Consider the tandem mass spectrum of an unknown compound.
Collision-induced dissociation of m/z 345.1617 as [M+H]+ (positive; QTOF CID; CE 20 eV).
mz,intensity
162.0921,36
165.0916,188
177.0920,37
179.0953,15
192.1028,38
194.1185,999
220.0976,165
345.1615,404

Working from [M+H]+: M = 345.1617 - 1.0073 = 344.1544 Da.
Candidates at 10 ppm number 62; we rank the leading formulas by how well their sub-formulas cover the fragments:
C19H21FN2O3 +2.3 ppm, 100%
C11H20N8O5 -3.6 ppm, 100%
C15H20N8S +3.7 ppm, 100%
On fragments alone C19H21FN2O3 and C11H20N8O5 are a draw. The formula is C19H21FN2O3 (+2.3 ppm, RDBE 10).
Which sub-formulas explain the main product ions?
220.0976 C12H14NO3+, loss of C7H8FN
165.0916 C10H13O2+, loss of C9H9FN2O
Final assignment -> N-[(3-fluorophenyl)methyl]-6,7-dimethoxy-1,2,3,4-tetrahydroisoquinoline-2-carboxamide, C19H21FN2O3, COc1cc2c(cc1OC)CN(C(=O)NCc1cccc(F)c1)CC2
